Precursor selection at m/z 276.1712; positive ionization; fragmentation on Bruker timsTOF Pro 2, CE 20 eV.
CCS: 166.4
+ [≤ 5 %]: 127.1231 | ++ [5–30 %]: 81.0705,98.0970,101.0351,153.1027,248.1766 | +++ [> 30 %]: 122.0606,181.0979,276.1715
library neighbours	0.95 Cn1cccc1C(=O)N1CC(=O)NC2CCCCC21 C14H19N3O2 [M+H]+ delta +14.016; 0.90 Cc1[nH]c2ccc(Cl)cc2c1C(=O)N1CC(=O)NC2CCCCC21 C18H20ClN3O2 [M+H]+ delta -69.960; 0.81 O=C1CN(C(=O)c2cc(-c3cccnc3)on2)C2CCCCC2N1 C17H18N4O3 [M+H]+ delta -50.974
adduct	[M+H]+
neutral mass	275.1634
formula	C15H21N3O2
groups	amide, lactam, piperazine
smiles	Cc1cc(C)c(C(=O)N2CC(=O)NC3CCCCC32)[nH]1
name	4-(3,5-dimethyl-1H-pyrrole-2-carbonyl)-decahydroquinoxalin-2-one
